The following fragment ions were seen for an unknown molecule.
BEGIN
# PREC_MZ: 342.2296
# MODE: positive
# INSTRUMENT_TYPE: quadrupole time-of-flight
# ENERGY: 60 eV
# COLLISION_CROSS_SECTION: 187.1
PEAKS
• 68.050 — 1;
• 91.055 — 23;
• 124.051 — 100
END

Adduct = [M+H]+
Neutral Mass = 341.2216
Fragments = 124.051 C5H6N3O+; 91.055 C7H7+
Diagnostic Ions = 91.055 = benzyl/tropylium
Formula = C19H27N5O
Rdbe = 9
Groups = amide, tertiary amine, benzene ring, piperazine, pyrazole
Smiles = c1ccccc1CN1CCN(C(=O)c2cnn(C)c2N)CC1CCC
